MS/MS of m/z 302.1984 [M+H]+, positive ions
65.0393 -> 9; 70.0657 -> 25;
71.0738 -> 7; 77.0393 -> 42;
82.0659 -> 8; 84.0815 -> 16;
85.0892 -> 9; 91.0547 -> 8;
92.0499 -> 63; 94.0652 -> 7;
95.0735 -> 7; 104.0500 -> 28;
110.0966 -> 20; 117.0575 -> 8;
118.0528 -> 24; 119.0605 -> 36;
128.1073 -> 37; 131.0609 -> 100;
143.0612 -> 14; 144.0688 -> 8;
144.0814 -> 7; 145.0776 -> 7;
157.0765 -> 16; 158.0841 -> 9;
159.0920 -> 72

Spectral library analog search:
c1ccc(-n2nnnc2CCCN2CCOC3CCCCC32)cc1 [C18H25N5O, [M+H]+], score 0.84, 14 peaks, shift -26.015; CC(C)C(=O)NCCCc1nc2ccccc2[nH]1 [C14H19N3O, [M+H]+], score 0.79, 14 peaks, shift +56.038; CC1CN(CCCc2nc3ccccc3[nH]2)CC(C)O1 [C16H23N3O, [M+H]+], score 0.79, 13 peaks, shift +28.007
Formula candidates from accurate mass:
C8H25ClFN9 (+1.9 ppm), C16H23N5O (+2.9 ppm), C16H31NS2 (+4.4 ppm), C11H23F4N5 (+7.2 ppm), C13H27N5OS (-8.3 ppm); 10 CHNOPSFCl formulas within 10 ppm
What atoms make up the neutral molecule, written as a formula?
C16H23N5O
Fragment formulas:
128.1073 C7H14NO+; 110.0966 C7H12N+; 92.0499 C6H6N+; 77.0393 C6H5+; 70.0657 C4H8N+
Functional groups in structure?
tertiary amine, benzene ring, morpholine
Putative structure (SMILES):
CC1CN(CCCc2nnnn2-c2ccccc2)CC(C)O1
MS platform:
Bruker timsTOF Pro 2
Collision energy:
60 eV
Collision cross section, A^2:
174.3
